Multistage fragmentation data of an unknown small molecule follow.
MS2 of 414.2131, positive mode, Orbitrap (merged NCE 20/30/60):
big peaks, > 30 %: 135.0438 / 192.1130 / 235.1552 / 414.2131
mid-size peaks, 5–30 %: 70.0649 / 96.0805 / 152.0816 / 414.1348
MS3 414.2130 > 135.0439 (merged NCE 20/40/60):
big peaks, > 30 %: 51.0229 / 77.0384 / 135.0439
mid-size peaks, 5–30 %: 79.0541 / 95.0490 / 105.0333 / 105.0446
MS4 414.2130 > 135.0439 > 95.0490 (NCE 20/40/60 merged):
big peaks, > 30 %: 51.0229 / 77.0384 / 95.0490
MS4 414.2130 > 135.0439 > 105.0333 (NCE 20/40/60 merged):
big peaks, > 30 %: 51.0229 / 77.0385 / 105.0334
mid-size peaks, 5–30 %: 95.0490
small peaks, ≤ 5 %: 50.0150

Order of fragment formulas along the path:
C21H28N5O4+ -(C13H21N5O2)-> C8H7O2+ -(C2O)-> C6H7O+
C21H28N5O4+ -(C13H21N5O2)-> C8H7O2+ -(CH2O)-> C7H5O+
1. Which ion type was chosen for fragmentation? [M+H]+
2. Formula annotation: C21H27N5O4
3. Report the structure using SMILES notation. Cn1nc(C2CCN(CC(=O)NCc3ccc4c(c3)OCO4)CC2)n(C2CC2)c1=O
